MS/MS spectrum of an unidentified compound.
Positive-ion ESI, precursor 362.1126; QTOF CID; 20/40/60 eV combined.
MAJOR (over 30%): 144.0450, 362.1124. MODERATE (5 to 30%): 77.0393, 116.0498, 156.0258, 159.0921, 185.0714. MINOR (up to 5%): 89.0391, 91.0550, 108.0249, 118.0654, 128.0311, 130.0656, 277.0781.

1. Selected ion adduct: [M+H]+
2. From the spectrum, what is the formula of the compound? C18H14F3N3O2
3. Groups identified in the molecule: amide; benzene ring; pyrazole; aryl fluoride
4. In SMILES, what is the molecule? c1ccc(-n2cc(C(=O)Nc3ccc(F)cc3OC(F)F)c(C)n2)cc1
